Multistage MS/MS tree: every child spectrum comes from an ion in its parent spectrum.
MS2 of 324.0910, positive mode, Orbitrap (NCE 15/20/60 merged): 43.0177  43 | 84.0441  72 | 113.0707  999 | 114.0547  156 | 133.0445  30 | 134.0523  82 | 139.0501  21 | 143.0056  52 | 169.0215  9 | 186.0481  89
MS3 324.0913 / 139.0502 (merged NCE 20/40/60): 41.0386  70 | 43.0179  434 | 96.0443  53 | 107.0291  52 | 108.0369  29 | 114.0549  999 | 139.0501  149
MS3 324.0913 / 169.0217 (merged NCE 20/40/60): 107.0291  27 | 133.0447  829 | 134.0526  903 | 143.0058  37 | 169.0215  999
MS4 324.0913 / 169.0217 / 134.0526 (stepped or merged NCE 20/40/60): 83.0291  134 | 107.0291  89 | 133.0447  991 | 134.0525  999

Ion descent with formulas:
C15H16ClFN3O2+, minus C9H9ClFN gives C6H7N2O2+
C15H16ClFN3O2+, minus C6H9N3O2 gives C9H7ClF+, minus Cl gives C9H7F+
Q: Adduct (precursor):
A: [M+H]+
Q: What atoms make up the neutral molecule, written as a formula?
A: C15H15ClFN3O2
Q: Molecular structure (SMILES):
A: Cc1cc(CNC(=O)NC2CC2c2ccc(Cl)c(F)c2)no1
